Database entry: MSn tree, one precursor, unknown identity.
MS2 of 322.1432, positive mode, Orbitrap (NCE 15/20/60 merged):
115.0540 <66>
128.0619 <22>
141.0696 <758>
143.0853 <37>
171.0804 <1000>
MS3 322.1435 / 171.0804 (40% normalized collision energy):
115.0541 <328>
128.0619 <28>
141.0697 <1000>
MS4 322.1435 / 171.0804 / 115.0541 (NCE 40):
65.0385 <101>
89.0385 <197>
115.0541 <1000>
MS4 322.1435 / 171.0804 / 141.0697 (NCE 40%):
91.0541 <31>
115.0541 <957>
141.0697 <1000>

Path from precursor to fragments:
C20H20NO3+, minus C8H9NO2 gives C12H11O+, minus C3H4O gives C9H7+
C20H20NO3+, minus C8H9NO2 gives C12H11O+, minus CH2O gives C11H9+
{"adduct": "[M+H]+", "formula": "C20H19NO3", "smiles": "COc1ccc2ccccc2c1CNCc1ccc2c(c1)OCO2"}
